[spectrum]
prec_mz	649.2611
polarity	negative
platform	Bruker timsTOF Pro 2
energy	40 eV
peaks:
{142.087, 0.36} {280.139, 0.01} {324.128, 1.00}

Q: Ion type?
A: [2M-H]-
Q: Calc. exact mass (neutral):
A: 325.1348
Q: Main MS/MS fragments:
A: 324.128 C16H22NO4S-; 142.087 C7H12NO2-
Q: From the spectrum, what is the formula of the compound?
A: C16H23NO4S
Q: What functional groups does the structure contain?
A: carboxylic acid, sulfonamide, benzene ring, piperidine
Q: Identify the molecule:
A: 2-{1-[(4-ethylphenyl)methanesulfonyl]piperidin-3-yl}acetic acid
Q: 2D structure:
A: CCc1ccc(CS(=O)(=O)N2CCCC(CC(=O)O)C2)cc1
